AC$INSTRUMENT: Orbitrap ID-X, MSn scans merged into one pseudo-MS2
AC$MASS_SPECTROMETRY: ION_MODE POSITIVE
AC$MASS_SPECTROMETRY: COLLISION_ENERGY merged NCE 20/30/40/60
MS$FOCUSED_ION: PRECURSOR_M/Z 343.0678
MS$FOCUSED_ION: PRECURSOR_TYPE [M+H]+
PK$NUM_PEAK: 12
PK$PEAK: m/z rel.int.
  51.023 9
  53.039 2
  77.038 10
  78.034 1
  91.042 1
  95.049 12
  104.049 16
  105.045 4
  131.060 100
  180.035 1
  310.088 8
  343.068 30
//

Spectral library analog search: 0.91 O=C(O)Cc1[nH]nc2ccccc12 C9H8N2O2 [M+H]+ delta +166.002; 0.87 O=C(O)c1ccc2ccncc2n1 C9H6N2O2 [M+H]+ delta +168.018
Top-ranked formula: C16H14N4OS2
Write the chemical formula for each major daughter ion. 131.060 C8H7N2+, 77.038 C6H5+
The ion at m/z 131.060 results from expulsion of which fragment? C8H8N2OS2
Connectivity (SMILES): Cc1cc2c(=O)n(C)c(SCc3nc4ccccc4[nH]3)nc2s1
